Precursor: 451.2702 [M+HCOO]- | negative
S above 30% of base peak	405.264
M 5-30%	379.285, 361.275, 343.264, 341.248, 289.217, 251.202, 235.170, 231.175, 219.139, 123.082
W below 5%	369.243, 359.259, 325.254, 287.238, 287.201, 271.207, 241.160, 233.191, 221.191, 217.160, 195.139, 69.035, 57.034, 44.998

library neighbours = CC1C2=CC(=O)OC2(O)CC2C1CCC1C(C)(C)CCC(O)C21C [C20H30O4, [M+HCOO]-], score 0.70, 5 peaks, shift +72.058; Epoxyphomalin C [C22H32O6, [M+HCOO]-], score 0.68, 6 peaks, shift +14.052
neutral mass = 406.2719
candidate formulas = C24H38O5 (+0.2 ppm), C15H32F2N10O (-2.1 ppm), C17H36ClFN8 (-3.8 ppm); 17 CHNOPSFCl formulas within 5 ppm
formula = C24H38O5
fragments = 405.264 C24H37O5-; 361.275 C23H37O3-; 343.264 C23H35O2-; 289.217 C19H29O2-; 235.170 C15H23O2-; 231.175 C16H23O-; 219.139 C14H19O2-; 123.082 C8H11O-
class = Lipids and lipid-like molecules > Steroids and steroid derivatives
smiles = CC(CCC(=O)O)C1CCC2C3C(=O)CC4CC(O)CCC4(C)C3CC(O)C12C
name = 3alpha,12alpha-Dihydroxy-7-ketocholanic acid
instrument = Orbitrap ID-X
collision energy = NCE 60
